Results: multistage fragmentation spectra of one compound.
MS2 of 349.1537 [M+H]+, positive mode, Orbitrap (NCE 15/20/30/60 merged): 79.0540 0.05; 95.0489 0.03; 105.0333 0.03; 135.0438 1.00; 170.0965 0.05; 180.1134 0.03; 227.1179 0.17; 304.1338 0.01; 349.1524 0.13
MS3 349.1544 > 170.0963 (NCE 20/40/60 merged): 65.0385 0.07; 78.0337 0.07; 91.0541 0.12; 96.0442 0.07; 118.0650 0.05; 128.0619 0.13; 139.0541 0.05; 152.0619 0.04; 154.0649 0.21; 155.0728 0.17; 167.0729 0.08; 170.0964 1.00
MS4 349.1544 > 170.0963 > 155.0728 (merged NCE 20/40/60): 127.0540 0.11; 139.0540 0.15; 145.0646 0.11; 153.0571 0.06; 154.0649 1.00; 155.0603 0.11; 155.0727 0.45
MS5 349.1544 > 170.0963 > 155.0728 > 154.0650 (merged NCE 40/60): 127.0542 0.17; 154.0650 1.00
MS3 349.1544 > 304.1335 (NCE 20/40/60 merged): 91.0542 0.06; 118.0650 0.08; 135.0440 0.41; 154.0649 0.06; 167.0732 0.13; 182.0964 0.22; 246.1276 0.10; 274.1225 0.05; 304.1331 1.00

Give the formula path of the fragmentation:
C21H21N2O3+ -(C9H9NO3)-> C12H12N+ -(CH3)-> C11H9N+ -(H)-> C11H8N+
C21H21N2O3+ -(CH3NO)-> C20H18NO2+
1. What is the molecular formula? C21H20N2O3
2. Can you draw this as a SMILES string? Cc1ccc(-n2cccc2CC(=O)NCc2ccc3c(c2)OCO3)cc1
3. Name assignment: N-[(2H-1,3-BENZODIOXOL-5-YL)METHYL]-2-[1-(4-METHYLPHENYL)-1H-PYRROL-2-YL]ACETAMIDE
